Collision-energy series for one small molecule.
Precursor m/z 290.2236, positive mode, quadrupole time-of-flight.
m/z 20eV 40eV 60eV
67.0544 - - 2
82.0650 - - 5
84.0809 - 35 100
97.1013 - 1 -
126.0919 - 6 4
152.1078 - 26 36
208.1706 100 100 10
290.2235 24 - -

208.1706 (C13H22NO+) dominates at low energy and 84.0809 (C5H10N+) at high energy.
Question: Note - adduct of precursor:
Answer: [M+H]+
Question: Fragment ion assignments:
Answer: 208.1706 C13H22NO+, 152.1078 C9H14NO+, 84.0809 C5H10N+
Question: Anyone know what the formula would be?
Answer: C17H27N3O
Question: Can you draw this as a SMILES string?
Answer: Cc1nccn1CC1CCCN1C(=O)CC1CC(C)(C)C1
